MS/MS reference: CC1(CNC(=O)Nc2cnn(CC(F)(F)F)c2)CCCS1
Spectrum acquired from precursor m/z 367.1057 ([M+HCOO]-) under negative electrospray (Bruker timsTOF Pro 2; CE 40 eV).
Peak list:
81.033 16 C5H5O-
94.041 10 C4H4N3-
97.020 9
117.028 13
124.031 9 C5H3FN3-
130.070 97 C6H12NS-
135.018 3
144.038 18 C5H4F2N3-
156.049 15 C7H10NOS-
163.012 10
164.044 100 C5H5F3N3-
170.017 24 C6H2F2N3O-
190.023 14 C6H3F3N3O-
261.081 62
281.087 35
321.100 4 C12H16F3N4OS-
